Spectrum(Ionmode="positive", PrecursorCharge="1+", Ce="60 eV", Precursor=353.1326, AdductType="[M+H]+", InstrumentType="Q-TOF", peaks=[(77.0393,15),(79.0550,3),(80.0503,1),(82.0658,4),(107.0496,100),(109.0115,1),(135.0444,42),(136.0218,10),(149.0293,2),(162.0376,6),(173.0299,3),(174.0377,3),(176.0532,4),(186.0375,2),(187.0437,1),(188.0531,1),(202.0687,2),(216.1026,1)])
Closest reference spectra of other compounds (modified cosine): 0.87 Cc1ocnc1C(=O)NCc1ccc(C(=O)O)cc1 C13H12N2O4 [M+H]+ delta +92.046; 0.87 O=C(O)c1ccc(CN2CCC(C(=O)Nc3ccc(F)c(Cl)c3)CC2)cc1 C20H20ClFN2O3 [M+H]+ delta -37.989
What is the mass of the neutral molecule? 352.1245
Write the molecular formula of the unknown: C20H20N2O2S
RDB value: 12
What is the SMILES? O=C(O)c1ccc(CN2CCC(c3nc4ccccc4s3)CC2)cc1
